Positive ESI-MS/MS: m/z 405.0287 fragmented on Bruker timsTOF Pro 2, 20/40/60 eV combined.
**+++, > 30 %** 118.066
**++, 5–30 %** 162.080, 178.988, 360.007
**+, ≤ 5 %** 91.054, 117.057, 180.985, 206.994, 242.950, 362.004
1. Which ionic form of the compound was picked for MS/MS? [M+H]+
2. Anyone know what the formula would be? C16H12ClF3N2O3S
3. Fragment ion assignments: 360.007 C15H10ClF3NO2S+; 178.988 C7H3ClF3+; 118.066 C8H8N+
4. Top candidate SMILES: NC(=O)C1Cc2ccccc2N1S(=O)(=O)c1ccc(Cl)c(C(F)(F)F)c1
